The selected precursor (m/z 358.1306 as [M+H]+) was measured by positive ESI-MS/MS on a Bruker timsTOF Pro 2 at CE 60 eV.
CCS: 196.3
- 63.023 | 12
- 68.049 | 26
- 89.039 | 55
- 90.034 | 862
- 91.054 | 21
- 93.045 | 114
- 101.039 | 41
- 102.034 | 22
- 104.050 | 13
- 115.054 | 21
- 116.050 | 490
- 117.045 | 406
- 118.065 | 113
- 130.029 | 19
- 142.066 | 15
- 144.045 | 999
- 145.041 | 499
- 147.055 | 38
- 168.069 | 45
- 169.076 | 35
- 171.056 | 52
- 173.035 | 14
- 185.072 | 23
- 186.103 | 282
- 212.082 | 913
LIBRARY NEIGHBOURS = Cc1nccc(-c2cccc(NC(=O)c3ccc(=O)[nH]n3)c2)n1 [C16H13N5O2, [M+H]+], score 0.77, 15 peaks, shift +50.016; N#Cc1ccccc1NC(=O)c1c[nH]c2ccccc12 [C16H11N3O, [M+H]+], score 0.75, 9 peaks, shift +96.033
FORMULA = C20H15N5O2
FRAGMENTS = 212.082 C12H10N3O+, 186.103 C11H12N3+, 168.069 C11H8N2+, 147.055 C8H7N2O+, 145.041 C8H5N2O+, 117.045 C7H5N2+, 93.045 C5H5N2+, 90.034 C6H4N+
SMILES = Cc1nccc(-c2cccc(NC(=O)c3n[nH]c(=O)c4ccccc34)c2)n1
